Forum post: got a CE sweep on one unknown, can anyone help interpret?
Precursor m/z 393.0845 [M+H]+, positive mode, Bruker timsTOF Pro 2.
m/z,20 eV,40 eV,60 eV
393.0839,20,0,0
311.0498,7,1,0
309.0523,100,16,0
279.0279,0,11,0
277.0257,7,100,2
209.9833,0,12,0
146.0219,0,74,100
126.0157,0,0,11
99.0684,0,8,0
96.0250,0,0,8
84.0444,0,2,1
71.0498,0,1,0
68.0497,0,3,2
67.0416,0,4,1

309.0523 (C11H12F3N2O3S+) dominates at low energy and 146.0219 (C6H3F3N+) at high energy.
FORMULA: C14H15F3N4O4S
SMILES: COC1CC(c2nc(C)no2)N(S(=O)(=O)c2ccc(C(F)(F)F)nc2)C1
NAME: 5-{[(2R,4S)-4-methoxy-2-(3-methyl-1,2,4-oxadiazol-5-yl)pyrrolidin-1-yl]sulfonyl}-2-(trifluoromethyl)pyridine
